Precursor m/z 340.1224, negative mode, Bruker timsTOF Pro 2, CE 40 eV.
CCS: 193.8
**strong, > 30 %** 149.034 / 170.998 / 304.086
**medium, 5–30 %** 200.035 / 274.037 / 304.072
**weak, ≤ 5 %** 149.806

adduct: [M-H]-
formula: C16H23NO5S
precursor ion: C16H22NO5S-
rdbe: 6
smiles: CCOc1cccc(S(=O)(=O)NCC2CCC(C(=O)O)CC2)c1
